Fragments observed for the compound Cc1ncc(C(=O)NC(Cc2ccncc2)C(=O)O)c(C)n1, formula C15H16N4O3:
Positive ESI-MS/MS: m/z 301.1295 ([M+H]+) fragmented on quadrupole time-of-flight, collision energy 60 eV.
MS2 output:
strong (>30%): 104.050 [C7H6N+] 150.056 [C8H8NO2+]
medium (5-30%): 93.058 [C6H7N+] 106.066 [C7H8N+] 122.061 [C7H8NO+]
weak (<5%): 77.039 [C6H5+] 78.035 [C5H4N+] 80.050 [C5H6N+] 94.066 [C6H8N+]
